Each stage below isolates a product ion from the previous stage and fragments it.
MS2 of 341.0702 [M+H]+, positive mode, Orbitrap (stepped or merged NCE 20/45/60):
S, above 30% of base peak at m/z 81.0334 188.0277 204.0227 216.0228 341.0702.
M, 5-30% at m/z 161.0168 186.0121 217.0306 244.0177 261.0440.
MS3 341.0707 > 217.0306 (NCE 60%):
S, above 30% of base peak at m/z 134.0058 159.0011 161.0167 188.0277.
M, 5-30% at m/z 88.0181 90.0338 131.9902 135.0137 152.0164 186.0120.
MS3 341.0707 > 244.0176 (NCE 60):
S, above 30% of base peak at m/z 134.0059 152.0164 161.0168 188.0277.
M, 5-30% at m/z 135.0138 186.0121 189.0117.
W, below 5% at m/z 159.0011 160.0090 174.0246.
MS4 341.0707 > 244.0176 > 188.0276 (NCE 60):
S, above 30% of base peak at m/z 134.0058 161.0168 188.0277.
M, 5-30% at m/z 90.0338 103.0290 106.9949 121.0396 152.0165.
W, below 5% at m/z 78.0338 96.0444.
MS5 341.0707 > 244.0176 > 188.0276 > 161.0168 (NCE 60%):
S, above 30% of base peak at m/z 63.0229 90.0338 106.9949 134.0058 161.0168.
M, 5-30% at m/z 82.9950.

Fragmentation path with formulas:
C16H13N4O3S+ -(C5H7NO)-> C11H6N3O2S+ -(C2O2)-> C9H6N3S+ -(CHN)-> C8H5N2S+
Elemental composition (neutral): C16H12N4O3S. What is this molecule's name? N-(2-furylmethyl)-2-(4-oxopyrido[3',2':4,5]thieno[3,2-d]pyrimidin-3(4H)-yl)acetamide. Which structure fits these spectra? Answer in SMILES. O=C(Cn1cnc2c(sc3ncccc32)c1=O)NCc1ccco1.
